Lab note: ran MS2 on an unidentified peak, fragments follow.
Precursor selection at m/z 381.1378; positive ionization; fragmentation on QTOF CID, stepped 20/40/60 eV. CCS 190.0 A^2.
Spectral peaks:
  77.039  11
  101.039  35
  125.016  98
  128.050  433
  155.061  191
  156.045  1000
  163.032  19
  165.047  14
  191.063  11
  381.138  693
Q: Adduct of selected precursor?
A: [M+H]+
Q: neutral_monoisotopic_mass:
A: 380.1292
Q: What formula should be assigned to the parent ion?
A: C22H22ClN2O2+
Q: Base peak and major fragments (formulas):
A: 156.045 C10H6NO+, 155.061 C10H7N2+, 128.050 C9H6N+, 125.016 C7H6Cl+, 101.039 C8H5+
Q: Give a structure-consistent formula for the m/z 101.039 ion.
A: C8H5+
Q: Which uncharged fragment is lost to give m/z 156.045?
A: C12H16ClNO
Q: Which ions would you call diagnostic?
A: 125.016 = chlorobenzyl
Q: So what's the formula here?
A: C22H21ClN2O2
Q: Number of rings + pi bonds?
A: 13
Q: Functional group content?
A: amide, benzene ring, pyridine, aryl chloride
Q: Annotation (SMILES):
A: O=C(NCC1(c2ccccc2Cl)CCOCC1)c1cccc2cccnc12
Q: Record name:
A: N-{[4-(2-chlorophenyl)oxan-4-yl]methyl}quinoline-8-carboxamide
